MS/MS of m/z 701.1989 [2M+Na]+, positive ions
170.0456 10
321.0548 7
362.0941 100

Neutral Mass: 339.1041
Formula: C18H17N3O2S
Instrument: Bruker timsTOF Pro 2
Collision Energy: stepped 20/40/60 eV
Ccs: 245.8
